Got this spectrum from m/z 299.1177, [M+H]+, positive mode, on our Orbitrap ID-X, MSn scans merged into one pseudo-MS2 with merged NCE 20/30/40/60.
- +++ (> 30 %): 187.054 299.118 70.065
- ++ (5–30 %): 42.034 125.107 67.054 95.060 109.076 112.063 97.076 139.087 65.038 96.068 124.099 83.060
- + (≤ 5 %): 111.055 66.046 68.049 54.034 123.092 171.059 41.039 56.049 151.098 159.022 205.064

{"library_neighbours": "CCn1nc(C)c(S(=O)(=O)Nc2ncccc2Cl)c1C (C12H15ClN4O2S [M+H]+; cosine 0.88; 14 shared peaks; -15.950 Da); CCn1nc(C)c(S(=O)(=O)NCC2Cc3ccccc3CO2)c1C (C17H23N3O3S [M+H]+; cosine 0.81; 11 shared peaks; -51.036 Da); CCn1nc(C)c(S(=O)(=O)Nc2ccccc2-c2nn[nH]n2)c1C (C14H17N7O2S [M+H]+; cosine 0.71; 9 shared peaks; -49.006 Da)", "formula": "C12H18N4O3S", "smiles": "CCn1nc(C)c(S(=O)(=O)NCCc2cnoc2)c1C"}
